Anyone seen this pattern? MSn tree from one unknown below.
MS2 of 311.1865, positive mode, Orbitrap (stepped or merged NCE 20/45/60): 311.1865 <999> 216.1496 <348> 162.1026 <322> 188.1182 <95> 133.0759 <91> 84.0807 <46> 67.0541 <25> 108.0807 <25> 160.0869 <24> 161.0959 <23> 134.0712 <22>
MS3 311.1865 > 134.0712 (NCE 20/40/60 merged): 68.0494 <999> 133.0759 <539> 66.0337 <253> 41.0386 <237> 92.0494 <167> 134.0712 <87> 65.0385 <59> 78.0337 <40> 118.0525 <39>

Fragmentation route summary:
C18H23N4O+ -(C11H15NO)-> C7H8N3+
Q: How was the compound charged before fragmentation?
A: [M+H]+
Q: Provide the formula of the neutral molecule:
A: C18H22N4O
Q: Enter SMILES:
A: n1ccccc1OCC1CCN(c2cc(C)nc(C3CC3)n2)C1
